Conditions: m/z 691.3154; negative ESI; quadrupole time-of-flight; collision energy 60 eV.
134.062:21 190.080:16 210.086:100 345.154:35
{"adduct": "[2M-H]-", "formula": "C15H21F3N4O2", "smiles": "Cc1cc(C)c(CNC(=O)N2CCN(CC(F)(F)F)CC2)c(=O)[nH]1", "name": "N-[(4,6-dimethyl-2-oxo-1,2-dihydropyridin-3-yl)methyl]-4-(2,2,2-trifluoroethyl)piperazine-1-carboxamide"}
